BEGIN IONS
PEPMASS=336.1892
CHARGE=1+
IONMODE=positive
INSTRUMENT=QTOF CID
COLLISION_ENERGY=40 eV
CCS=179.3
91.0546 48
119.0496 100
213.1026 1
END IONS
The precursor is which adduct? [M+H]+
So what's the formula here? C18H23F2N3O
Elucidated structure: CCCN(CC(F)F)C(=O)c1cccc(Cn2nc(C)cc2C)c1
